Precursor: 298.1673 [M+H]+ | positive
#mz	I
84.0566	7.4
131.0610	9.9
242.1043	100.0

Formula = C16H19N5O
Fragments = 242.1043 C12H12N5O+, 131.0610 C8H7N2+, 84.0566 C3H6N3+
Neutral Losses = C4H8 (butene) to 242.1043
Name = N-(1-tert-butyl-1H-pyrazol-4-yl)-2-[(4-cyanophenyl)amino]acetamide
Smiles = CC(C)(C)n1cc(NC(=O)CNc2ccc(C#N)cc2)cn1
Instrument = Bruker timsTOF Pro 2
Collision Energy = 20 eV
Ccs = 184.1
